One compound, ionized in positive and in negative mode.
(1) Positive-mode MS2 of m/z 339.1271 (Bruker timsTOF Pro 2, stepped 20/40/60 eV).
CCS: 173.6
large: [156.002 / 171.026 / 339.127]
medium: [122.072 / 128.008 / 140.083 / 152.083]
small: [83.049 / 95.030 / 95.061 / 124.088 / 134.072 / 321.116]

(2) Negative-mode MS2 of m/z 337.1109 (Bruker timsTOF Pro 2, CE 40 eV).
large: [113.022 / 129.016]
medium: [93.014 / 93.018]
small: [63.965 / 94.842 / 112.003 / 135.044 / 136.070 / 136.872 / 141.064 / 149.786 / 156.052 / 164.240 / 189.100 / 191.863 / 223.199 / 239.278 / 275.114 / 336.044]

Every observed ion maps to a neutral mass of 338.1198 from 339.1271 as [M+H]+, 338.1182 from 337.1109 as [M-H]-.
formula: C15H16F2N4O3
fragments: from the [M-H]- precursor, 135.044 C8H7O2-, 129.016 C6H3F2O-, 113.022 C6H3F2-, 93.014 C6H2F-
smiles: C1CC(CNC(=O)c2c(F)ccc(F)c2OC)C(c2ncn[nH]2)O1
